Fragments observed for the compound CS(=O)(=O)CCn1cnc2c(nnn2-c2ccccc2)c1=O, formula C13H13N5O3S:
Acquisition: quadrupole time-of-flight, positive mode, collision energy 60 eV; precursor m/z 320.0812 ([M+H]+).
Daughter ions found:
m/z 103.0427|999, 156.0565|802, 114.0343|446, 129.0456|414, 77.0393|408, 141.0457|387, 131.0620|331, 130.0525|306, 158.0494|239, 115.0424|217, 78.9852|163, 168.0568|141.
